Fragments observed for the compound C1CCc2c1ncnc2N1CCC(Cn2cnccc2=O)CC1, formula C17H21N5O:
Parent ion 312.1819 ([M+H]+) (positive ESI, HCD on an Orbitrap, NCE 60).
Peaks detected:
69.0698 = 8% <C5H9+>
81.0698 = 9% <C6H9+>
119.0604 = 8% <C7H7N2+>
136.0868 = 11% <C7H10N3+>
148.0869 = 100% <C8H10N3+>
162.1027 = 39% <C9H12N3+>
188.1184 = 15% <C11H14N3+>
216.1498 = 79% <C13H18N3+>
